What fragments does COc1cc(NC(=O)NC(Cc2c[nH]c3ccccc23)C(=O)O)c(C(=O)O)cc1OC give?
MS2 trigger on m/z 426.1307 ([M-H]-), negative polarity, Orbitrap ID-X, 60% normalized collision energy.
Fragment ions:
<mz>41.9979 72.0084 74.0239 100.0031 116.0496 122.0238 130.0650 137.0471 142.0650 148.0030 163.0263 178.0493</mz>
<i>0.41 0.13 0.10 0.15 0.24 0.39 0.12 0.36 1.00 0.09 0.10 0.11</i>
<ann>"CNO-" "C2H2NO2-" "C2H4NO2-" "C3H2NO3-" "C8H6N-" "" "C9H8N-" "C7H7NO2-" "C10H8N-" "" "" "C9H8NO3-"</ann>
